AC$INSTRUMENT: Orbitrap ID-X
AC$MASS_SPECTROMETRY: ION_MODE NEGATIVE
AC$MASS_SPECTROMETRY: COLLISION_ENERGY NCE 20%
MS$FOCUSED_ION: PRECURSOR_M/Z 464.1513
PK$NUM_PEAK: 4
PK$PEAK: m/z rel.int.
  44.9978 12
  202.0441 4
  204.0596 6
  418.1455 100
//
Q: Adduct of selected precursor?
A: [M+HCOO]-
Q: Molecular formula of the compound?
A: C21H21N7OS
Q: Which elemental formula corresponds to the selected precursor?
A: C22H22N7O3S-
Q: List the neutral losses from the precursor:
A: CH2O2 (formic acid from the adduct) to 418.1455
Q: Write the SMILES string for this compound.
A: c1ccc(Cn2cncn2)cc1CNC(=O)C1CCCN1c1ncnc2sccc12
